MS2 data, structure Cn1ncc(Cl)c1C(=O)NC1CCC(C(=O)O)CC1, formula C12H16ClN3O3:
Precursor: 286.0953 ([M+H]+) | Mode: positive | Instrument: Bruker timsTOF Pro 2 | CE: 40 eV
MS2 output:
Tall (over 30%): [117.022]
Medium (5 to 30%): [75.995, 81.070, 90.012, 143.002]
CCS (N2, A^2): 169.9
